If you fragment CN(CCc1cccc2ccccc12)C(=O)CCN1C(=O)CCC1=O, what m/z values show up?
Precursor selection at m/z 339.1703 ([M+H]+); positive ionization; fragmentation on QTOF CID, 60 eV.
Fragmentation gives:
<masses>155.086 154.077 153.071 152.064 129.071 128.062 127.055 126.056 115.055 112.040 100.040 84.045</masses>
<heights>100 27 53 7 23 26 21 4 15 2 4 5</heights>
